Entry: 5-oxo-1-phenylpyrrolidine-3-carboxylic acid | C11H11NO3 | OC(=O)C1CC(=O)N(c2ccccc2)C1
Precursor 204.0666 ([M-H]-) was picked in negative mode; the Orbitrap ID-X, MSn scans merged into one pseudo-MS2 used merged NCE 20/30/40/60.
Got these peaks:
SMALL, <5%: 41.9983 [CNO-]
MEDIUM, 5-30%: 55.0187 [C3H3O-], 174.0558 [C10H8NO2-], 67.0187 [C4H3O-]
LARGE, >30%: 160.0765 [C10H10NO-], 99.0087 [C4H3O3-], 204.0661 [C11H10NO3-], 92.0504 [C6H6N-], 146.0609 [C9H8NO-]
